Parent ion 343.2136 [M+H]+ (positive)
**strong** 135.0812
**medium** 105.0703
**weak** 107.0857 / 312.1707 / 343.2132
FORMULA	C19H26N4O2
SMILES	COc1ccc(C)cc1CNC1CCC(=O)N(C)C1c1ccnn1C
INSTRUMENT	Bruker timsTOF Pro 2
COLLISION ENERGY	20 eV
CCS	180.8
